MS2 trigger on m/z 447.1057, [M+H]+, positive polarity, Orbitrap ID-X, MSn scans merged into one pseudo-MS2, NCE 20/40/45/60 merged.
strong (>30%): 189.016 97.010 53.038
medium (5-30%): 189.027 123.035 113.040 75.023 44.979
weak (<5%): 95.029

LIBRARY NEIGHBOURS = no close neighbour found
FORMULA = C21H22N2O5S2
GROUPS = amide, sulfone, benzene ring, thiophene
SMILES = CCOc1ccc(-c2cc(C(=O)N(Cc3cccs3)C3CCS(=O)(=O)C3)no2)cc1
